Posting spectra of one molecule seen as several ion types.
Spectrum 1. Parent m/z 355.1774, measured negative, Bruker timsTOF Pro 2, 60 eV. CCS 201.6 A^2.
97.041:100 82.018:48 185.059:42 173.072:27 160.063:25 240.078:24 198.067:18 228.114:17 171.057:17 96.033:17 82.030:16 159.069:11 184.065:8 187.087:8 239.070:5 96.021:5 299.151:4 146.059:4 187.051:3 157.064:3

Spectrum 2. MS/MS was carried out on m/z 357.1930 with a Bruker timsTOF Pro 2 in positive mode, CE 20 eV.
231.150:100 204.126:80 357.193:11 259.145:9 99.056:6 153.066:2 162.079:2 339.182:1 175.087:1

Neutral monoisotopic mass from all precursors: 356.1847 from 355.1774 as [M-H]-; 356.1857 from 357.1930 as [M+H]+.
1. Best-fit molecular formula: C19H24N4O3
2. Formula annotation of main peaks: from the [M+H]+ precursor, 259.145 C15H19N2O2+; 231.150 C14H19N2O+; 204.126 C12H16N2O+; 99.056 C4H7N2O+
3. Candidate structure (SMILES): CCCN1C(=O)CCc2cc(NC(C)C(=O)Nc3cc(C)on3)ccc21
